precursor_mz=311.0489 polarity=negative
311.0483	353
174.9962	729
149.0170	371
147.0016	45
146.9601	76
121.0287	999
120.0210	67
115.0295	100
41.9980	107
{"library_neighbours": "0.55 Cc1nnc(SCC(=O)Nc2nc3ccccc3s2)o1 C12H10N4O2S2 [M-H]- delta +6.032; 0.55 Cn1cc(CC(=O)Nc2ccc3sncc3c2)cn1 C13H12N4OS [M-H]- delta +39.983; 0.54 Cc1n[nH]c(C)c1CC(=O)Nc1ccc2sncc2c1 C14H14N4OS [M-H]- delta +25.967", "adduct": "[M-H]-", "formula": "C16H12N2O3S", "fragments": "174.9962 C8H3N2OS-; 149.0170 C7H5N2S-; 147.0016 C7H3N2S-; 121.0287 C7H5O2-; 120.0210 C7H4O2-; 41.9980 CNO-", "diagnostic_ions": "41.9980 = cyanate", "smiles": "O=C(Nc1ccc2scnc2c1)c1ccc(C(=O)OC)cc1", "instrument": "Orbitrap ID-X", "collision_energy": "NCE 45%"}
